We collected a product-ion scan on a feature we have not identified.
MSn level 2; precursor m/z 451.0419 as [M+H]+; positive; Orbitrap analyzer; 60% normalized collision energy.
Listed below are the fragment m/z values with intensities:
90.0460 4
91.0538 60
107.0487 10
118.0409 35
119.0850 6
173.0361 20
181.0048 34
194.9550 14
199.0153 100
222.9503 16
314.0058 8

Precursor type [M+H]+; M(neutral) = 451.0419 - 1.0073 = 450.0346 Da.
Allowing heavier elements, C19H20BrN2O4P fits at +0.5 ppm (RDBE 11).
Fragment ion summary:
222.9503 C8H4BrN2O+, loss of C11H17O3P
194.9550 C7H4BrN2+, loss of C12H17O4P
107.0487 C7H7O+, loss of C12H14BrN2O3P
91.0538 C7H7+, loss of C12H14BrN2O4P; benzyl/tropylium
Fragment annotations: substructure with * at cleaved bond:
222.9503 *C(=O)Nc1ccc(Br)cc1C#N
194.9550 *Nc1ccc(Br)cc1C#N
107.0487 *C(=O)c1ccc(*)cc1
91.0538 *Cc1ccc(*)cc1
Class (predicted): Benzene and substituted derivatives / Anilides
Assigned: Ibrolipim / C19H20BrN2O4P / c1(Br)ccc(NC(=O)c2ccc(CP(=O)(OCC)OCC)cc2)c(C#N)c1
